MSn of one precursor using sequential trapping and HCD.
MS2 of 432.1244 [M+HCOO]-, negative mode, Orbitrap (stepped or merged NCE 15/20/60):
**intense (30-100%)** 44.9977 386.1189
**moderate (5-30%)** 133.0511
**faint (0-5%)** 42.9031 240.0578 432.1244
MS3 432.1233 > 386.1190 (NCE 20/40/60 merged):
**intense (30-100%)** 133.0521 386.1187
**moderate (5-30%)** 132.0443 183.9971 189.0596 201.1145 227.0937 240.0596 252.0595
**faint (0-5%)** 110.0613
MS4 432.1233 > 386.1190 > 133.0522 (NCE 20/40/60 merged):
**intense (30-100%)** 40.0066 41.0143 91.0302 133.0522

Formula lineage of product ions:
C20H20ClFN5O3- -(CH2O2)-> C19H18ClFN5O- -(C13H13ClFNO)-> C6H5N4-
FORMULA	C19H19ClFN5O
SMILES	O=C(NCc1ccc(F)c(Cl)c1)C1CCN(c2nnc3ccccn23)CC1
NAME	N-[(3-CHLORO-4-FLUOROPHENYL)METHYL]-1-{[1,2,4]TRIAZOLO[4,3-A]PYRIDIN-3-YL}PIPERIDINE-4-CARBOXAMIDE
